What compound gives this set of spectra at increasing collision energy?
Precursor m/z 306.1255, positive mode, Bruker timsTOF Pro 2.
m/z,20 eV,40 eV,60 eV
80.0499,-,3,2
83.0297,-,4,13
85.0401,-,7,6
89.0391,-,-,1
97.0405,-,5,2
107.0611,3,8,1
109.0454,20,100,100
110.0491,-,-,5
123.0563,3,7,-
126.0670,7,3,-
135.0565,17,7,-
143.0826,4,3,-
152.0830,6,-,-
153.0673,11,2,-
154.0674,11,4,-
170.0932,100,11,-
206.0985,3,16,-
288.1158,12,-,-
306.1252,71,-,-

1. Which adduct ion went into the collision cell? [M+H]+
2. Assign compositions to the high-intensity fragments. 288.1158 C15H15FN3O2+, 206.0985 C12H13FNO+, 154.0674 C8H9FNO+, 109.0454 C7H6F+
3. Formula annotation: C15H16FN3O3
4. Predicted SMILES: O=C(Cc1ccccc1F)NC1COCC1Oc1cn[nH]c1
5. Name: 2-(2-fluorophenyl)-N-[(3S,4S)-4-(1H-pyrazol-4-yloxy)oxolan-3-yl]acetamide
